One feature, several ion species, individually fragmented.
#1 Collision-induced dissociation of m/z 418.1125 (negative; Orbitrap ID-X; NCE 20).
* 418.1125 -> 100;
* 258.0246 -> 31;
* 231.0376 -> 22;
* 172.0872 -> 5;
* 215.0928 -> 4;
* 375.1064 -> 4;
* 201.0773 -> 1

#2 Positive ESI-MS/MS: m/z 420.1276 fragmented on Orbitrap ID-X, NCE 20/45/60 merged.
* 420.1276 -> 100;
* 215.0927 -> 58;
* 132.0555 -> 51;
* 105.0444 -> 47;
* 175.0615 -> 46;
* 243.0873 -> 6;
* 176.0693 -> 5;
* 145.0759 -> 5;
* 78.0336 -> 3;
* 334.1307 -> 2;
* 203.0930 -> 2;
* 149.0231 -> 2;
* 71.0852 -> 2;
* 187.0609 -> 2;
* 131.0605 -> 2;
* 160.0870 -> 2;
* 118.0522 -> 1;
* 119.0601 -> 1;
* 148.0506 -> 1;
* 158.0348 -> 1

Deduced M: 419.1198 from 418.1125 as [M-H]-, 419.1203 from 420.1276 as [M+H]+.
Which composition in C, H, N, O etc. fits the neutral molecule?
C19H16F3N5O3
Which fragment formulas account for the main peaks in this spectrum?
from the [M-H]- precursor, 215.0928 C11H11N4O-
Tentative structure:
O=C(Cn1nc(-c2cccnc2)n(C2CC2)c1=O)Nc1ccc(OC(F)(F)F)cc1
